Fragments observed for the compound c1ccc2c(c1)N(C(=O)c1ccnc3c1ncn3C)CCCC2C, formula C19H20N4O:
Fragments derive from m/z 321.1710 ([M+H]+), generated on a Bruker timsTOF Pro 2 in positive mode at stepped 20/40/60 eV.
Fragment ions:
major [> 30 %]: m/z 321.173 [C19H21N4O+], 160.052 [C8H6N3O+], 132.057 [C7H6N3+]
moderate [5–30 %]: m/z 150.067, 105.046
minor [≤ 5 %]: m/z 178.062, 91.030
Collision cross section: 175.5
